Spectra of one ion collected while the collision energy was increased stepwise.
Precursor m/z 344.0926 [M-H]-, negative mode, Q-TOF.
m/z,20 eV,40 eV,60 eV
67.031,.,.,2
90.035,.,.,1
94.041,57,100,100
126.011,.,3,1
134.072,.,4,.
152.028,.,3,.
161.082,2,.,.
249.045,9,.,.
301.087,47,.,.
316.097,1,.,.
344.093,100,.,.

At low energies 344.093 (C16H15ClN5O2-) dominates the spectrum; 94.041 (C4H4N3-) does so at high energies.
Question: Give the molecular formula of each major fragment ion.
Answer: 301.087 C15H14ClN4O-, 94.041 C4H4N3-
Question: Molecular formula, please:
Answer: C16H16ClN5O2
Question: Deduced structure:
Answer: O=C(Nc1ccncn1)NC1CCCN(c2ccccc2Cl)C1=O
